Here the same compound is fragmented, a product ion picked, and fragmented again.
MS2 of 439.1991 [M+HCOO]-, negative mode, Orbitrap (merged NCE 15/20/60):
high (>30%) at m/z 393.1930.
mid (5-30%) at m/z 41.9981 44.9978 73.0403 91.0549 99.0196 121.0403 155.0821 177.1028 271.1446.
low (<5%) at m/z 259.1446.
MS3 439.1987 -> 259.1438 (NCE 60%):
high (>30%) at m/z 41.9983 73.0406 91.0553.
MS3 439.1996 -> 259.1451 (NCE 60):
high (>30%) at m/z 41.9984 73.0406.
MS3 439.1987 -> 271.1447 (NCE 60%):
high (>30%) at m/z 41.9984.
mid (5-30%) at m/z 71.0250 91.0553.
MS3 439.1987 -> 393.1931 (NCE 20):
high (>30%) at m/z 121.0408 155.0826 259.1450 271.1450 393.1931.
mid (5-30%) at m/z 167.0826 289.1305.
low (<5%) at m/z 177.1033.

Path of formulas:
C23H27N4O5- -(C8H8N2O3)-> C15H19N2O2-
C23H27N4O5- -(C8H8N2O3)-> C15H19N2O2-
C23H27N4O5- -(C7H8N2O3)-> C16H19N2O2-
C23H27N4O5- -(CH2O2)-> C22H25N4O3-
From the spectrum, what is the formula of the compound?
C22H26N4O3
Identity:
N-(2-phenylethyl)-2-{[1-(pyridine-4-carbonyl)piperidin-3-yl]formamido}acetamide
Tentative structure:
O=C(CNC(=O)C1CCCN(C(=O)c2ccncc2)C1)NCCc1ccccc1
